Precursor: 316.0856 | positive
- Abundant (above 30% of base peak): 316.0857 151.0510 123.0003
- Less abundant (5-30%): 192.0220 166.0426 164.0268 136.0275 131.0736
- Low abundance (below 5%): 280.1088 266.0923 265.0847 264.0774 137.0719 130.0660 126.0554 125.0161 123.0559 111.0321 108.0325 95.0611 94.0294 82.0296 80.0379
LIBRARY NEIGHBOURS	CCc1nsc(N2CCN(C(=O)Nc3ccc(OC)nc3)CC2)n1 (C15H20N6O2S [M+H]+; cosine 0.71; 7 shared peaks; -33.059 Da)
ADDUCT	[M+H]+
NEUTRAL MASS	315.0775
FORMULA	C16H14ClN3O2
FRAGMENTS	280.1088 C16H14N3O2+, 265.0847 C15H11N3O2+, 192.0220 C10H7ClNO+, 166.0426 C9H9ClN+, 164.0268 C9H7ClN+, 151.0510 C7H7N2O2+, 131.0736 C9H9N+, 123.0559 C6H7N2O+
RDBE	11
SMILES	COc1ccncc1NC(=O)c1c(Cl)c2ccccc2n1C
INSTRUMENT	Bruker timsTOF Pro 2
COLLISION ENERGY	20/40/60 eV combined
CCS	172.4
